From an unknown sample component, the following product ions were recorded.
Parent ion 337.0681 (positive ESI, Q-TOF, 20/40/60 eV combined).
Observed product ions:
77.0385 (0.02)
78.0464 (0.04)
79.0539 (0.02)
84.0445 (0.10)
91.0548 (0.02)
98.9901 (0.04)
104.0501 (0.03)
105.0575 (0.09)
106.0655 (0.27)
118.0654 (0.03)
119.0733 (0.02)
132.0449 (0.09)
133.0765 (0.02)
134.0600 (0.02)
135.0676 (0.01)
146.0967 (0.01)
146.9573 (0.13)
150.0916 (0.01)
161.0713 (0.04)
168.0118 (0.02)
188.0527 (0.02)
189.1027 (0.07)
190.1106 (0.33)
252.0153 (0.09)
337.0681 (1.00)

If [M+H]+ is correct, the neutral compound is 337.0681 - 1.0073 = 336.0608 Da.
10 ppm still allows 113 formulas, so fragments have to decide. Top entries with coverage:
C14H16Cl2F2N2O +0.1 ppm, 99%
C13H16ClF2N2O2P +0.7 ppm, 99%
C15H16N2O3S2 +1.8 ppm, 100%
Rather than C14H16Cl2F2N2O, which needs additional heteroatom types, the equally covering C15H16N2O3S2 is selected (+1.8 ppm, RDBE 9).
Top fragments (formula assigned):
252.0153 C11H10NO2S2+, loss of C4H7NO
190.1106 C11H14N2O+, loss of C4H3O2S2
189.1027 C11H13N2O+, loss of C4H4O2S2
161.0713 C9H9N2O+, loss of C6H8O2S2
146.9573 C4H3O2S2+, loss of C11H14N2O
132.0449 C8H6NO+, loss of C7H11NO2S2
106.0655 C7H8N+, loss of C8H9NO3S2
105.0575 C7H7N+, loss of C8H10NO3S2
84.0445 C4H6NO+, loss of C11H11NO2S2
Annotation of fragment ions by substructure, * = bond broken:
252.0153 *Cc1ccc(NS(=O)(=O)c2cccs2)cc1
190.1106 *Nc1ccc(CC(=O)N2CCC2)cc1
189.1027 *Nc1ccc(CC(=O)N2CCC2)cc1
146.9573 *S(=O)(=O)c1cccs1
Hence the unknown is O=C(Cc1ccc(NS(=O)(=O)c2cccs2)cc1)N1CCC1, corresponding to C15H16N2O3S2.
